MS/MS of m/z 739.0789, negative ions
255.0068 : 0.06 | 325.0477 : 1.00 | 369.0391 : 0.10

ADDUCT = [2M-H]-
FORMULA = C12H13F3N2O6S
INSTRUMENT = Bruker timsTOF Pro 2
COLLISION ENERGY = 60 eV
CCS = 236.0
